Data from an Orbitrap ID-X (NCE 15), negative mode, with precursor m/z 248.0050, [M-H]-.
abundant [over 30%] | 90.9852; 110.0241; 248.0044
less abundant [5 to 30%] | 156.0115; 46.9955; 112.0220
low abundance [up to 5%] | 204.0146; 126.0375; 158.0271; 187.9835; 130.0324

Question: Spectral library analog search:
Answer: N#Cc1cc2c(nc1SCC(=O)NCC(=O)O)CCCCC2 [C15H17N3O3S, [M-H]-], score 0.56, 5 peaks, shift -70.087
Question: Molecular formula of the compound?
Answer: C8H11NO4S2
Question: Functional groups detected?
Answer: carboxylic acid; amide; thioether
Question: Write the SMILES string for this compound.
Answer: O=C(O)CSCC(=O)NC1CCSC1=O
Question: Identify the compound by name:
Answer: Erdosteine
